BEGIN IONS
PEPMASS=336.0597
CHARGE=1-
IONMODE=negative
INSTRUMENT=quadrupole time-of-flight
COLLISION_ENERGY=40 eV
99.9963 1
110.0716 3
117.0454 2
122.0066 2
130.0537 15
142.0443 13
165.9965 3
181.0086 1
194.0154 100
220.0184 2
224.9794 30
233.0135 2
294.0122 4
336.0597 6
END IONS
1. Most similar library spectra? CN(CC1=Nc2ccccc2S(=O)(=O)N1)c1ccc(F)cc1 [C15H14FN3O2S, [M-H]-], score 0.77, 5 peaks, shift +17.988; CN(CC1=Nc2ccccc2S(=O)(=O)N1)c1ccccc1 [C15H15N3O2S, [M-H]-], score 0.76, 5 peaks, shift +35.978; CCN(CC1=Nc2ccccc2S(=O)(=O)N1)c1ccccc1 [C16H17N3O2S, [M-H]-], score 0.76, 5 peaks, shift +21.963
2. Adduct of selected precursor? [M-H]-
3. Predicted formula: C13H15N5O2S2
4. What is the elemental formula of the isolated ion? C13H14N5O2S2-
5. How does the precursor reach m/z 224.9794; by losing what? C5H9N3
6. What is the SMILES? CC(C)n1cnnc1SCC1=Nc2ccccc2S(=O)(=O)N1
7. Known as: 3-({[4-(propan-2-yl)-4H-1,2,4-triazol-3-yl]sulfanyl}methyl)-2H-1lambda6,2,4-benzothiadiazine-1,1-dione
